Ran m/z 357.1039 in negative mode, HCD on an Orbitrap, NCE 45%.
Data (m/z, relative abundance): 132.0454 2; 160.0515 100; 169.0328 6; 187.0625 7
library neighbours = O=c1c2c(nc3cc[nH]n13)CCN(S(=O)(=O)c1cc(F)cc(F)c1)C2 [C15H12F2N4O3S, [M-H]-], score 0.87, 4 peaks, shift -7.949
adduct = [M-H]-
candidate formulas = C12H13F3N8O2 (-0.5 ppm), C17H24ClO4P (+3.1 ppm), C17H18N4O3S (+3.4 ppm), C9H19F5N4O3S (+3.8 ppm); 50 CHNOPSFCl formulas within 5 ppm
formula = C17H18N4O3S
precursor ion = C17H17N4O3S-
fragments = 187.0625 C9H7N4O-; 169.0328 C8H9O2S-; 160.0515 C8H6N3O-
smiles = c1(CC)ccccc1S(=O)(=O)N1CCc2nc3cc[nH]n3c(=O)c2C1
